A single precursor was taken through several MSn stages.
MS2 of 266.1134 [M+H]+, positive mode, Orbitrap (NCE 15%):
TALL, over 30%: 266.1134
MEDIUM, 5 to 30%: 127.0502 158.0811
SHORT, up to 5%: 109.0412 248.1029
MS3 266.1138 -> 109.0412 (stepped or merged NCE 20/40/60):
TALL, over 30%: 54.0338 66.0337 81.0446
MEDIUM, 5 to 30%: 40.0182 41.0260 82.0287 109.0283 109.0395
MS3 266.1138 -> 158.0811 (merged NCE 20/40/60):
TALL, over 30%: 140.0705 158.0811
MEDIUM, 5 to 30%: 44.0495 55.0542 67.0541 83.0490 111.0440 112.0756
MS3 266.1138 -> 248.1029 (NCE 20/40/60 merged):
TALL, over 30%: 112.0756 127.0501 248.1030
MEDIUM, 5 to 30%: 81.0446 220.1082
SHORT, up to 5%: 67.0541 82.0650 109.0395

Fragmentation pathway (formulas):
C12H16N3O4+ -(C5H4N2O)-> C7H12NO3+
C12H16N3O4+ -(H2O)-> C12H14N3O3+
{"formula": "C12H15N3O4", "smiles": "Cc1nc(C(=O)N2CC3COCC3(C(=O)O)C2)c[nH]1"}
